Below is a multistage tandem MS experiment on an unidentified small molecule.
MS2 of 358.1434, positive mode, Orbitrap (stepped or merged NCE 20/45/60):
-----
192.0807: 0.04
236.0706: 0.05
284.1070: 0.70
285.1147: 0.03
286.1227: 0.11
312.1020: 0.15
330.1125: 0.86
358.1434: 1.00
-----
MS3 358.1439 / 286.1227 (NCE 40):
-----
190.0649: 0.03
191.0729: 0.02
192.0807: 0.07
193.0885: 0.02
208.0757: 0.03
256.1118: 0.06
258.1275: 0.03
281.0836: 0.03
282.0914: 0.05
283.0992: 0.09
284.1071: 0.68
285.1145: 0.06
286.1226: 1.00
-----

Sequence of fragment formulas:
C23H20NO3+, minus C3H4O2 gives C20H16NO+
The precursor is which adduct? [M+H]+. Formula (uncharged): C23H19NO3. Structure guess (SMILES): CCOC(=O)Cc1cc(-c2ccccc2O)nc2ccc3ccccc3c12.
